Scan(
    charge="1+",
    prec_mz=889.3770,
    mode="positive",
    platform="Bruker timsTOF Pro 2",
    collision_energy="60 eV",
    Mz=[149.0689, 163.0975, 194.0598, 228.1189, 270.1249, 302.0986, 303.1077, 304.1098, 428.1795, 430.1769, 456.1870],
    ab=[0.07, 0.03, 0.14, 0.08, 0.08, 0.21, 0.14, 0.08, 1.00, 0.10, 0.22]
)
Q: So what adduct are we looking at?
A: [2M+Na]+
Q: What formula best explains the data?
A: C21H28FN5O2S
Q: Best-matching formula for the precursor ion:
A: C42H56F2N10NaO4S2+
Q: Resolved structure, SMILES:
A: O=C(CSc1nnnn1CC1CCCO1)N(Cc1ccc(F)cc1)C1CCCCC1
